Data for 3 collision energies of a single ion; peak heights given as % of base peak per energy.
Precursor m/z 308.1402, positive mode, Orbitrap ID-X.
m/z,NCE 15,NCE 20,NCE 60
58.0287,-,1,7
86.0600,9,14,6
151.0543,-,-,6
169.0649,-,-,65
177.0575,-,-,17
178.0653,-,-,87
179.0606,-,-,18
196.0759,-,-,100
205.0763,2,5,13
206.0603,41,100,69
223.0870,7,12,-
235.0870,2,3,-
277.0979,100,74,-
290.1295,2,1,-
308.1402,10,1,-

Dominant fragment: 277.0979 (C17H13N2O2+) at low energy, 196.0759 (C13H10NO+) at high energy.
{"adduct": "[M+H]+", "fragments": "277.0979 C17H13N2O2+; 223.0870 C14H11N2O+; 206.0603 C14H8NO+; 205.0763 C14H9N2+; 196.0759 C13H10NO+; 178.0653 C13H8N+; 177.0575 C13H7N+; 86.0600 C4H8NO+", "formula": "C18H17N3O2", "smiles": "CNC(=O)CCNC(=O)c1ccccc1-c1ccccc1C#N"}
